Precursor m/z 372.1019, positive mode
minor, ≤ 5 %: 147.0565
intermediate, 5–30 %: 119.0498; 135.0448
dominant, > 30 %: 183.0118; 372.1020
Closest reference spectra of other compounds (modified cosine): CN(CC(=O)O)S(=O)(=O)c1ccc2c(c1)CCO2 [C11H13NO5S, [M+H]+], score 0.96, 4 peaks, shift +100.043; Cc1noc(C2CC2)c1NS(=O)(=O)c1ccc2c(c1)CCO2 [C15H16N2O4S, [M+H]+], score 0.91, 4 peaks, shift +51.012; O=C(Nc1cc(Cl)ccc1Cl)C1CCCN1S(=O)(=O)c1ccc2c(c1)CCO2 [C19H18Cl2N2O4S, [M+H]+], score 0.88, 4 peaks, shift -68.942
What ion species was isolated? [M+H]+
What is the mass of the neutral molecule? 371.0940
Suggest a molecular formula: C18H17N3O4S
What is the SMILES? Cc1ccc(-c2nnc(NS(=O)(=O)c3ccc4c(c3)CCO4)o2)c(C)c1
Instrument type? Bruker timsTOF Pro 2
Energy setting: 20 eV
Collision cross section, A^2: 191.8
